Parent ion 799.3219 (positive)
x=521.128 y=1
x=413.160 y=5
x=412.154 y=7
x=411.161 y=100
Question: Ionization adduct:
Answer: [2M+Na]+
Question: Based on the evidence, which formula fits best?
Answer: C18H24N6O2S
Question: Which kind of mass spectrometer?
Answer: Bruker timsTOF Pro 2
Question: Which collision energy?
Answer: 20 eV
Question: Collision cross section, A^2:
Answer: 283.2
